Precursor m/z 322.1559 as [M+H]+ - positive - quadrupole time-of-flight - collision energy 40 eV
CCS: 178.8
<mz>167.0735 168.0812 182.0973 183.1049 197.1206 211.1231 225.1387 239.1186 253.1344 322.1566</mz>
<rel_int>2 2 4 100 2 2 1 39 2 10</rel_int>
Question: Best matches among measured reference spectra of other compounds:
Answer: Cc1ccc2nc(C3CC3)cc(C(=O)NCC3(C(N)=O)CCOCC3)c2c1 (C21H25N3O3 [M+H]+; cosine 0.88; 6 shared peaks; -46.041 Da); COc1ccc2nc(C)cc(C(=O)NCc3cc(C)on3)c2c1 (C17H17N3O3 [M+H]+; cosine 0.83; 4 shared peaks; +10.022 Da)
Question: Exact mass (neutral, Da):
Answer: 321.1477
Question: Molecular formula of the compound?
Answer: C19H19N3O2
Question: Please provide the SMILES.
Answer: N#CCC1(O)CN(C(=O)c2cc(C3CC3)nc3ccc(C)cc23)C1
